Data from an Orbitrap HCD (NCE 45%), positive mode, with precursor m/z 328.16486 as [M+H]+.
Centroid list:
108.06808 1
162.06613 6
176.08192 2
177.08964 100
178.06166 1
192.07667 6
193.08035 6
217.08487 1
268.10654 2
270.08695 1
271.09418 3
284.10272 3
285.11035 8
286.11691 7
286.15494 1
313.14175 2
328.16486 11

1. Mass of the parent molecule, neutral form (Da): 327.1583
2. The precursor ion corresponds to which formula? C18H22N3O3+
3. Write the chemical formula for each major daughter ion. 286.11691 C15H16N3O3+; 285.11035 C15H15N3O3+; 192.07667 C9H10N3O2+; 177.08964 C9H11N3O+; 162.06613 C8H8N3O+
4. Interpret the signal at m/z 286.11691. C15H16N3O3+
5. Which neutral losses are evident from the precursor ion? C3H6 (propene) to 286.11691
6. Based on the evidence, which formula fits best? C18H21N3O3
7. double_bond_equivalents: 10
8. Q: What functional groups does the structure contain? aniline nitrogen, benzene ring, imidazole
9. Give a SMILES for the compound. CCCOc1cccc(Oc2cc3c(cc2N)n(C)c(=O)n3C)c1
